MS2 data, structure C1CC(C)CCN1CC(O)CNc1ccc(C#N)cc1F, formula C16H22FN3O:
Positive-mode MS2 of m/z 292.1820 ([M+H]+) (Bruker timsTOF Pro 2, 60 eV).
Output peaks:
productMz=69.070, i=8; productMz=70.066, i=21; productMz=75.023, i=12; productMz=102.034, i=100; productMz=112.112, i=38; productMz=129.045, i=10; productMz=130.041, i=11; productMz=149.052, i=97
